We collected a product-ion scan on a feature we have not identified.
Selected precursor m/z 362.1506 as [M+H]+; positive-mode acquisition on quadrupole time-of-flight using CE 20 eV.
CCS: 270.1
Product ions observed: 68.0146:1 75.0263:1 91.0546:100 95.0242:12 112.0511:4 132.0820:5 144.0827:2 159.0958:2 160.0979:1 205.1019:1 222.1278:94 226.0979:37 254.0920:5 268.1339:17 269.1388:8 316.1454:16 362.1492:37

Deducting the [M+H]+ adduct from the precursor gives 362.1506 - 1.0073 = 361.1433 Da.
Accurate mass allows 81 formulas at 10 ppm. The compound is C21H19N3O3 (+1.9 ppm, 14 rings plus double bonds).
Interpreting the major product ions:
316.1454 C20H18N3O+, loss of formic acid (or H2O + CO) (CH2O2)
254.0920 C14H12N3O2+, loss of C7H8O
226.0979 C13H12N3O+, loss of C8H8O2
95.0242 C4H3N2O+, loss of C17H17NO2
91.0546 C7H7+, loss of C14H13N3O3; benzyl/tropylium
Verdict: O=C(NC1(C(=O)O)Cc2ccccc2C1)c1cnn(Cc2ccccc2)c1 (formula C21H19N3O3).
